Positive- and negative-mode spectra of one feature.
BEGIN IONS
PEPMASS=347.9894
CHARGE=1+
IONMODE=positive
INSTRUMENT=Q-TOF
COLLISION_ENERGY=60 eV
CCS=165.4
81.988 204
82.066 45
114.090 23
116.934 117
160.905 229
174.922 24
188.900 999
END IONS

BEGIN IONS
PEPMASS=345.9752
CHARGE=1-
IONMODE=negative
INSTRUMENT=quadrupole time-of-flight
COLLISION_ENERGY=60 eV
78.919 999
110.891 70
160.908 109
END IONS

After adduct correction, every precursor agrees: 346.9821 from 347.9894 as [M+H]+; 346.9825 from 345.9752 as [M-H]-.
1. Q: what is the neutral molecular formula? C12H14BrNO4S
2. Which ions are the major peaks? from the [M+H]+ precursor, 188.900 C5H2BrOS+; 160.905 C4H2BrS+; 82.066 C5H8N+; 81.988 C4H2S+
3. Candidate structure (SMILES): COCC1(C(=O)O)CCCN1C(=O)c1cc(Br)cs1
